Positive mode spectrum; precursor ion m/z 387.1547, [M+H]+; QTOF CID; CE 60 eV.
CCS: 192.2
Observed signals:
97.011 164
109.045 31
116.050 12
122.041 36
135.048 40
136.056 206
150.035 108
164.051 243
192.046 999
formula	C21H23FN2O2S
smiles	O=C1CCc2cc(C(=O)NCC3(c4cccs4)CCCCC3)c(F)cc2N1
